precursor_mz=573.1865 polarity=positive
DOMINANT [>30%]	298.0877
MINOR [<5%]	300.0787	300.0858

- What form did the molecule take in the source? [2M+Na]+
- Based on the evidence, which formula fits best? C15H17NO2S
- MS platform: Bruker timsTOF Pro 2
- CE: 20/40/60 eV combined
- CCS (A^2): 246.0
